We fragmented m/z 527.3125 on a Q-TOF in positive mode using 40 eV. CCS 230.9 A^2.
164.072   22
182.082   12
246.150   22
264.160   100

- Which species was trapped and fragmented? [2M+H]+
- Assigned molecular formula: C15H21NO3
- Substructures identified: amide; phenol; alcohol; benzene ring
- Structure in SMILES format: CN(C(=O)c1ccc(O)c(CO)c1)C1CCCCC1
